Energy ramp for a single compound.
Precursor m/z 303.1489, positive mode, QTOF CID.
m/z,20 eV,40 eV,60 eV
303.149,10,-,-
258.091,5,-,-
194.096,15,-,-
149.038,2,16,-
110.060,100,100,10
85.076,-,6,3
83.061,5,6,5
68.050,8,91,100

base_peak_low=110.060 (C6H8NO+); base_peak_high=68.050 (C4H6N+)
1. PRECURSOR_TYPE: [M+H]+
2. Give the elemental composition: C12H22N4O3S
3. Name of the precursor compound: 4-[(3,5-dimethyl-1,2-oxazol-4-yl)methyl]-N,N-dimethylpiperazine-1-sulfonamide
4. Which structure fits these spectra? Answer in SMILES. C(c1c(C)noc1C)N1CCN(S(=O)(=O)N(C)C)CC1
